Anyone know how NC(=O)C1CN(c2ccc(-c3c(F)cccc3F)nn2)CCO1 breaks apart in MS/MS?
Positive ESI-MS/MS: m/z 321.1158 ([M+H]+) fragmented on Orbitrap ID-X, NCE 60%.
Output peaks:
55.0291  5% = C2H3N2+ / 68.0494  6% = C4H6N+ / 125.0152  9% / 140.0307  7% / 151.0354  13%
191.0415  30% = C10H5F2N2+ / 193.0573  18% = C10H7F2N2+ / 207.0730  5% / 208.0682  7% = C10H8F2N3+ / 220.0682  100% = C11H8F2N3+
232.0683  19% = C12H8F2N3+ / 234.0840  11% = C12H10F2N3+ / 246.0840  8% = C13H10F2N3+ / 248.0633  16% = C12H8F2N3O+ / 248.0991  5% = C13H12F2N3+
276.0947  17% = C14H12F2N3O+
